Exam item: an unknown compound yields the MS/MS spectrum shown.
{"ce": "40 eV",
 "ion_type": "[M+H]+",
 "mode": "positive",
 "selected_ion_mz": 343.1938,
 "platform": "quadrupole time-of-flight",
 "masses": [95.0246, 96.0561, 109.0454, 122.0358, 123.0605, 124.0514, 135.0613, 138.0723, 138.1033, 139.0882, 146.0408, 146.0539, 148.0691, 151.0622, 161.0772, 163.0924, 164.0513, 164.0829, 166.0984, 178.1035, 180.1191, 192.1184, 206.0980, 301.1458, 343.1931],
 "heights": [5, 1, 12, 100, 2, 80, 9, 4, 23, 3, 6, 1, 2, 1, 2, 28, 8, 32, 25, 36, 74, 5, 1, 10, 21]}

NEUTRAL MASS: 342.1856
PRECURSOR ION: C19H24FN4O+
DIAGNOSTIC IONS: 109.0454 = fluorobenzyl
FORMULA: C19H23FN4O
RDBE: 10
SMILES: CC1CNc2c(C(=O)N3CC(c4ccc(F)cc4)CC3C)cnn2C1
NAME: 4-(4-fluorophenyl)-2-methyl-1-{6-methyl-4H,5H,6H,7H-pyrazolo[1,5-a]pyrimidine-3-carbonyl}pyrrolidine
